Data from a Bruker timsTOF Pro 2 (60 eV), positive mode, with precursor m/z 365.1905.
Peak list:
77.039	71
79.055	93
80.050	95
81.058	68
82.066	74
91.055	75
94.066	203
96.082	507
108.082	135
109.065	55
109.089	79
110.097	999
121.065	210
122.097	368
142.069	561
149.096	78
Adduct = [M+H]+
Neutral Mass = 364.1821
Precursor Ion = C19H29N2O3S+
Fragments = 142.069 C7H12NS+, 122.097 C8H12N+, 110.097 C7H12N+, 108.082 C7H10N+, 96.082 C6H10N+, 94.066 C6H8N+, 80.050 C5H6N+, 79.055 C6H7+
Formula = C19H28N2O3S
Rdbe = 7
Groups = methoxy, secondary amine, benzene ring, pyrrolidine
Smiles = COc1cccc(C(C)(C)C(=O)N=S2(=O)CCCC3(CCCN3)C2)c1
